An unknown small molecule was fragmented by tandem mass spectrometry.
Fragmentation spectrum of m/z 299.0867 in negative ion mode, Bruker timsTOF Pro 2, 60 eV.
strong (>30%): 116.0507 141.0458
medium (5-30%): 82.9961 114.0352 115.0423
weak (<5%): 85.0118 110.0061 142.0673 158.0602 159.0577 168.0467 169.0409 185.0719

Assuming [M-H]-, what neutral mass results? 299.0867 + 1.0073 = 300.0940 Da.
With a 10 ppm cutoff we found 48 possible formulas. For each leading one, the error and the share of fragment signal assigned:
C16H16N2O2S +2.4 ppm, 100%
C11H17ClN6S +5.3 ppm, 100%
C9H13FN8OS +7.6 ppm, 100%
In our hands C16H16N2O2S and C11H17ClN6S covered the product ions equally; we went with C16H16N2O2S (+2.4 ppm, RDBE 10).
What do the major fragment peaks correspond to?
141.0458 C9H5N2-, loss of C7H10O2S
116.0507 C8H6N-, loss of C8H9NO2S
115.0423 C8H5N-, loss of C8H10NO2S
114.0352 C8H4N-, loss of C8H11NO2S
85.0118 C4H5S-, loss of C12H10N2O2
82.9961 C4H3S-, loss of C12H12N2O2
Cleaved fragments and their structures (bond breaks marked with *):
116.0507 *c1cccc2cc[nH]c12
115.0423 *c1cccc2cc[nH]c12
114.0352 *c1cccc2cc[nH]c12
85.0118 *c1cccs1
Structure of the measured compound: N-[3-hydroxy-1-(thiophen-2-yl)propyl]-1H-indole-7-carboxamide, C16H16N2O2S, O=C(NC(CCO)c1cccs1)c1cccc2cc[nH]c12.
